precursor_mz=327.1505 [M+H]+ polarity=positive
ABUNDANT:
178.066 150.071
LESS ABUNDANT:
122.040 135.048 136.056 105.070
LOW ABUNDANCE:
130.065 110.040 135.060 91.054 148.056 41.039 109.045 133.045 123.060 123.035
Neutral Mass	326.1431
Formula	C19H19FN2O2
Smiles	O=C(CCc1ccccc1)NC1CC(=O)N(c2ccc(F)cc2)C1
Instrument	Orbitrap ID-X
Collision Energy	NCE 60%
